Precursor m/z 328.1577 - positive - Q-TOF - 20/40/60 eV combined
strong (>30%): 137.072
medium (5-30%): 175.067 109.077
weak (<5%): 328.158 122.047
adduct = [M+H]+
formula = C17H18FN5O
smiles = CCc1nn(C)cc1C(=O)NCc1ccn(-c2ccc(F)cc2)n1
